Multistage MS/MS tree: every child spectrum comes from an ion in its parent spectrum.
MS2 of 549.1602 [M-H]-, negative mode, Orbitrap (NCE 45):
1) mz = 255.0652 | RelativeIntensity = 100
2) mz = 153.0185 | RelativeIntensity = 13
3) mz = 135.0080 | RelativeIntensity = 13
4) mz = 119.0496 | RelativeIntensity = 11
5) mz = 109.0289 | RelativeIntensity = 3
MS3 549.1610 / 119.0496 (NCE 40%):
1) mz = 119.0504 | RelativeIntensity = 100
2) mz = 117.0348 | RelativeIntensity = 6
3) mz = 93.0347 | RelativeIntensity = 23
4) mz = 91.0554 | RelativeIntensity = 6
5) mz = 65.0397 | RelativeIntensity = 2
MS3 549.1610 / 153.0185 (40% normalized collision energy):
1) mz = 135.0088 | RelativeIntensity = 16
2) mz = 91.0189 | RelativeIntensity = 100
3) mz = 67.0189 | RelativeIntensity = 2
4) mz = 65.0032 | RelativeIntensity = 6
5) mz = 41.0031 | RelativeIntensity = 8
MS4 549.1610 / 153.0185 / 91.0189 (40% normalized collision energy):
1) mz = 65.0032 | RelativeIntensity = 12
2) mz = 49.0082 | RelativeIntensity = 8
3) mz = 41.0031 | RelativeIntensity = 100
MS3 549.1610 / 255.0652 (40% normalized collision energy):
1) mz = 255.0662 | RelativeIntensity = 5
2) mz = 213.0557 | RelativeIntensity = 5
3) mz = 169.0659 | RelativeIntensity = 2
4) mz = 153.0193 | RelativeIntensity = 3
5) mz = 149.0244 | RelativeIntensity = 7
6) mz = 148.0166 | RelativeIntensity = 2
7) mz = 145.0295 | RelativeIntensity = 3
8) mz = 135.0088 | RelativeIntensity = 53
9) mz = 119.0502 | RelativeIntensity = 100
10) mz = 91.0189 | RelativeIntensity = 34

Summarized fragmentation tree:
C26H29O13-, minus C18H22O12 gives C8H7O-
C26H29O13-, minus C19H24O9 gives C7H5O4-, minus CH2O3 gives C6H3O-
C26H29O13-, minus C11H18O9 gives C15H11O4-
Formula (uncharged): C26H30O13. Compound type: Flavonoids. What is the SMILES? c1cc(O)ccc1C=CC(=O)c1ccc(OC2OC(CO)C(O)C(O)C2OC2OCC(O)(CO)C2O)cc1O. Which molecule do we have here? Licraside.
